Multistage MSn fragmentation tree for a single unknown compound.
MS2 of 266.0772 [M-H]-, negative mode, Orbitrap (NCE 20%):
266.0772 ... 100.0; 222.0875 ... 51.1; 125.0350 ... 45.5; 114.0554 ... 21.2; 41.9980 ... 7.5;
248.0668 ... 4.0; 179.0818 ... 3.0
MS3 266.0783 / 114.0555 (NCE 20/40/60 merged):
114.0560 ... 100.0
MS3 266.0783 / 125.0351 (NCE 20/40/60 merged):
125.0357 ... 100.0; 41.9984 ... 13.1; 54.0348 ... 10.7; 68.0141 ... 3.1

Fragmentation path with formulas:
C11H12N3O5-, minus C6H4N2O3 gives C5H8NO2-
C11H12N3O5-, minus C6H7NO3 gives C5H5N2O2-
Q: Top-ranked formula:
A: C11H13N3O5
Q: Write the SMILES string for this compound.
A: Cn1c(=O)[nH]cc(C(=O)N2CCCC2C(=O)O)c1=O
